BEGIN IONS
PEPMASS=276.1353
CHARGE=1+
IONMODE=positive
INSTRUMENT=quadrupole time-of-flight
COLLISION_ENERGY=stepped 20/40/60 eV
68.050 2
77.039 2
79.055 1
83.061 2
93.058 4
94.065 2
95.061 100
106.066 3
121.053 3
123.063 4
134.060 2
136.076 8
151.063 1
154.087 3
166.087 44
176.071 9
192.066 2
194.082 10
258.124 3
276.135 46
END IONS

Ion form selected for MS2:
[M+H]+
Q: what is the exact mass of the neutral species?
275.1270
Proposed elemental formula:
C14H17N3O3
Which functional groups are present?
amide; methoxy; benzene ring; pyrazole
Translate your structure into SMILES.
COc1cc(NC(=O)Cn2cc(C)cn2)cc(OC)c1
